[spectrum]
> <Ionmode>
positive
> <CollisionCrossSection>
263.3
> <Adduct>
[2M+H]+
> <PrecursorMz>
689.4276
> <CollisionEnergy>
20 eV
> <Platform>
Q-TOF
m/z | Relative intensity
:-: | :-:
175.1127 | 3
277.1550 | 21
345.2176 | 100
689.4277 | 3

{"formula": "C20H28N2O3", "fragments": "345.2176 C20H29N2O3+, 277.1550 C15H21N2O3+", "smiles": "CC(C)N1CC(C(=O)NCc2ccccc2OC2CCCC2)CC1=O"}
